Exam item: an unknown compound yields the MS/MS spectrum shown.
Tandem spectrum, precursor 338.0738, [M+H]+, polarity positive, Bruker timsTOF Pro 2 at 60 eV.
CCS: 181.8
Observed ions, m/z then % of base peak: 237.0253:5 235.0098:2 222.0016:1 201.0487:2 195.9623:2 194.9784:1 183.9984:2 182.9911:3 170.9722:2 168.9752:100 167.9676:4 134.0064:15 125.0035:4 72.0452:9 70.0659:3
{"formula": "C15H16ClN3O2S", "smiles": "C(=O)(c1cc2c(Cl)cncc2s1)N1CCCC1C(=O)N(C)C"}
